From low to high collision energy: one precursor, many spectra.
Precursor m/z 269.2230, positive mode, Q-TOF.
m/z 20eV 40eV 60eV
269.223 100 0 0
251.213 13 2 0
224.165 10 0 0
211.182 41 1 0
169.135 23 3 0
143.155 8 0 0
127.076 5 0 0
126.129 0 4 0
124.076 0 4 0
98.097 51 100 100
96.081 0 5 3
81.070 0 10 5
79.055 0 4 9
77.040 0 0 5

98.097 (C6H12N+) becomes the base peak at high energy, while 269.223 (C15H29N2O2+) holds that role at low energy.
Ionized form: [M+H]+. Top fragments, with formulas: 251.213 C15H27N2O+; 224.165 C13H22NO2+; 211.182 C12H23N2O+; 169.135 C9H17N2O+; 98.097 C6H12N+. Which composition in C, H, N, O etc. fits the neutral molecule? C15H28N2O2. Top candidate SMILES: CCNCC1CCN(C(=O)C2CCOC2CC)CC1. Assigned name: rac-ethyl({1-[(2R,3S)-2-ethyloxolane-3-carbonyl]piperidin-4-yl}methyl)amine.
